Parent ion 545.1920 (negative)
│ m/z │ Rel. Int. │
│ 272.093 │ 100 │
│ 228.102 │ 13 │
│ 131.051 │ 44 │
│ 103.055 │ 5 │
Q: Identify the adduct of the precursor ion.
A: [2M-H]-
Q: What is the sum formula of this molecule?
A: C15H15NO4
Q: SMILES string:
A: Cc1c(C(=O)N2CCC(C(=O)O)C2)oc2ccccc12
Q: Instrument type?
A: Bruker timsTOF Pro 2
Q: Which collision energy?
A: 20/40/60 eV combined
Q: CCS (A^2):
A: 224.2
